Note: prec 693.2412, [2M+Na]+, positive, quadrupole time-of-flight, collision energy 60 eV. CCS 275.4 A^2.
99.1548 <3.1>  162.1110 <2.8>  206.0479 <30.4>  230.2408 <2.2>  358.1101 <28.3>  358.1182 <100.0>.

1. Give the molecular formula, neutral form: C14H18ClN7O
2. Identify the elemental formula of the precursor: C28H36Cl2N14NaO2+
3. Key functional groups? amide, pyrrolidine, pyrimidine, aryl chloride
4. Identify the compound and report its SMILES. CC(C)c1nnc(NC(=O)c2nc(N3CCCC3)ncc2Cl)[nH]1
